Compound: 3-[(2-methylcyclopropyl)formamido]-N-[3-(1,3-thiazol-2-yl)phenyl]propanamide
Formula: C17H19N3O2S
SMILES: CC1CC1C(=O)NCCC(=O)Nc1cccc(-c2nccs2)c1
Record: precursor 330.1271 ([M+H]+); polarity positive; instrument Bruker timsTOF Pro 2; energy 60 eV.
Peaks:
83.0500; 98 | 118.0531; 6 | 119.0607; 6 | 132.0694; 3 | 133.0111; 4 |
143.0617; 3 | 144.0688; 3 | 148.0216; 3 | 150.0366; 3 | 160.0223; 29 |
175.0331; 3 | 177.0488; 100
